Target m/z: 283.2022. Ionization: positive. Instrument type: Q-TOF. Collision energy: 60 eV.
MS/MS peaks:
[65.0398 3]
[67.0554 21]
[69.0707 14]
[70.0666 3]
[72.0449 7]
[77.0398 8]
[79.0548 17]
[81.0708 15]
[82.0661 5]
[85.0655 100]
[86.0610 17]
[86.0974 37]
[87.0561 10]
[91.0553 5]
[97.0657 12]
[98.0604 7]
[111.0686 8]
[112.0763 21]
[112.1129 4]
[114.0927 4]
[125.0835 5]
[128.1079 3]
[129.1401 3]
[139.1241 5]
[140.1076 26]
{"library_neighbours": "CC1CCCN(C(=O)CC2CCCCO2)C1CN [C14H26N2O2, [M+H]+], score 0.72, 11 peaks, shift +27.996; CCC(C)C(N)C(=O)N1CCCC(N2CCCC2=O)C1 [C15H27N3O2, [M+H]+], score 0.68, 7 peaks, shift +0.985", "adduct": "[M+H]+", "formula": "C15H26N2O3", "smiles": "C(CC)C1(C)C(=O)NCCN1C(=O)CC1CCCCO1"}
